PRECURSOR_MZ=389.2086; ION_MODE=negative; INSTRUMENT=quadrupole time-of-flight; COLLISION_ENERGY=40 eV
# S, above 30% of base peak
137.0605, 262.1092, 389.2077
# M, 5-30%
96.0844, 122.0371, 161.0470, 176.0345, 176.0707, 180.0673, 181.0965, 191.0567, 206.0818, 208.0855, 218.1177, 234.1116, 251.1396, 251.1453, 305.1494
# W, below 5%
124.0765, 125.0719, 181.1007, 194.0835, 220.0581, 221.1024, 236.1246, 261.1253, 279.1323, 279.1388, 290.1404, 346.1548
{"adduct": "[M-H]-", "candidate_formulas": "C21H30N2O5 (+1.0 ppm), C16H28F2N6O3 (-8.2 ppm), C24H32F2S (-8.7 ppm), C14H30ClF3N6O (+9.5 ppm); 65 CHNOPSFCl formulas within 10 ppm", "formula": "C21H30N2O5", "fragments": "262.1092 C14H16NO4-, 206.0818 C11H12NO3-, 137.0605 C8H9O2-", "smiles": "COc1cc(OC)cc(C(=O)NC(C(=O)NC2CC3OCCCC23)C(C)C)c1", "name": "2-[(3,5-dimethoxyphenyl)formamido]-3-methyl-N-{2-oxabicyclo[4.2.0]octan-7-yl}butanamide"}
